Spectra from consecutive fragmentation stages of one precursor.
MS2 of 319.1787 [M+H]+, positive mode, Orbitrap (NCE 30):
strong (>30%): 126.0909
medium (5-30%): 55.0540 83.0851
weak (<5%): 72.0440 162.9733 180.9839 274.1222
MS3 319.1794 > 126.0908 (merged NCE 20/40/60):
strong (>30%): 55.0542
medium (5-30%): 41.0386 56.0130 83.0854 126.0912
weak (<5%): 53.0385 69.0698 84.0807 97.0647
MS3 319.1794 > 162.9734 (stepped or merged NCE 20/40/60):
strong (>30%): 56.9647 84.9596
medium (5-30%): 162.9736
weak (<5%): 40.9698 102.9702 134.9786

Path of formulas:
C13H27N4O3S+ -(C6H15N3O2S)-> C7H12NO+
1. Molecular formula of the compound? C13H26N4O3S
2. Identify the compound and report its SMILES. CC1CCN(C(=O)N2CCN(S(=O)(=O)N(C)C)CC2)CC1
3. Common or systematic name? N,N-dimethyl-4-(4-methylpiperidine-1-carbonyl)piperazine-1-sulfonamide
